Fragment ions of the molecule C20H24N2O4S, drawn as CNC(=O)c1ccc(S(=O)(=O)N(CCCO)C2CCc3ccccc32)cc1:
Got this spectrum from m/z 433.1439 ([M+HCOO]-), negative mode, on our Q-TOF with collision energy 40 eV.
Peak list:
[
m_z=198.0229 | relInt=100
m_z=271.0764 | relInt=63
m_z=134.0609 | relInt=58
m_z=150.0562 | relInt=46
m_z=293.1753 | relInt=7
m_z=175.0880 | relInt=6
m_z=140.9964 | relInt=5
m_z=162.0763 | relInt=4
]
Collision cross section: 207.4
